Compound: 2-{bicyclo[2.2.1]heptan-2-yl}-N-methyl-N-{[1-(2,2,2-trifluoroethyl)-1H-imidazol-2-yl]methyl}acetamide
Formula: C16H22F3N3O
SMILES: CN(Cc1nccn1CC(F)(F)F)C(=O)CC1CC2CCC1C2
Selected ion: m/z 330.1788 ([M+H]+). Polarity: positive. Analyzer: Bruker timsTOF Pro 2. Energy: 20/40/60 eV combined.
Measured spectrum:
109.102 129
151.049 908
163.048 890
194.091 999
330.179 960
